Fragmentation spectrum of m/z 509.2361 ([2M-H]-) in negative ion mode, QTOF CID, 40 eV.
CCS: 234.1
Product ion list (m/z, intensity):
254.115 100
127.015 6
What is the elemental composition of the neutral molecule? C11H17N3O4. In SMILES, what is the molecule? CC1(C)CN(C(=O)c2cc(=O)[nH][nH]2)CC(CO)O1.
